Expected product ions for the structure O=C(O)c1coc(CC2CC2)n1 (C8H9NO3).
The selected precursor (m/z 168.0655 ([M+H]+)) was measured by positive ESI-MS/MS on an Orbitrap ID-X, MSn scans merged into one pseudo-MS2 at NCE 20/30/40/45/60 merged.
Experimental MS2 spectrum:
#1 ion 55.0540: 41
#2 ion 65.0384: 11
#3 ion 67.0416: 5
#4 ion 67.0540: 18
#5 ion 82.0650: 3
#6 ion 92.0493: 7
#7 ion 94.0650: 10
#8 ion 110.0599: 28
#9 ion 122.0599: 8
#10 ion 138.0182: 5
#11 ion 168.0656: 100
